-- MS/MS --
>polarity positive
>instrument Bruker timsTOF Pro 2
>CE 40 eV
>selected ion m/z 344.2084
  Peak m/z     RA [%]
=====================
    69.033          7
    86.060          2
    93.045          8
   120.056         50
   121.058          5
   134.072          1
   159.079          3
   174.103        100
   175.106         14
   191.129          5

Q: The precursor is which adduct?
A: [M+H]+
Q: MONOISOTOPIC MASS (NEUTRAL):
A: 343.2008
Q: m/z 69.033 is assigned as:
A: C4H5O+
Q: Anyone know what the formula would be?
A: C18H25N5O2
Q: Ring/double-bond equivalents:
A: 9
Q: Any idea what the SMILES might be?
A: N(C(=O)CCCNC(=O)C1CC1)C(c1nnc2ccccn12)C(C)C
